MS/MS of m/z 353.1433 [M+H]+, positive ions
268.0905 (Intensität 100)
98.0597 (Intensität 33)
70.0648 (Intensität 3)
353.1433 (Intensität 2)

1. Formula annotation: C19H20N4OS
2. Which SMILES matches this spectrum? n1cnc(Nc2ccc(CN3CCCC3=O)cc2)c2cc(CC)sc12
3. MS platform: Orbitrap ID-X
4. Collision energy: NCE 30
